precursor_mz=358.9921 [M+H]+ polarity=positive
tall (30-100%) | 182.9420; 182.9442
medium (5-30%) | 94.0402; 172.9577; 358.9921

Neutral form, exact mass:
357.9841
Top-ranked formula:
C17H11BrO4
Give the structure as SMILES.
Cc1cc(=O)oc2ccc(OC(=O)c3ccccc3Br)cc12
Instrument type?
Orbitrap ID-X
CE:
stepped or merged NCE 20/30/60
